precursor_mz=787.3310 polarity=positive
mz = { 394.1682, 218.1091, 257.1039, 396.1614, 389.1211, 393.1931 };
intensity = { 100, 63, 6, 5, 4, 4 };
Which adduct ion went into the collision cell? [2M+H]+. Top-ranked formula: C21H20FN5O2. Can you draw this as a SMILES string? COc1ccc(-c2noc(C(C)Nc3cnn(-c4ccccc4F)c3C)n2)cc1. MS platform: Bruker timsTOF Pro 2. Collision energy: 20/40/60 eV combined. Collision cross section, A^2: 261.9.
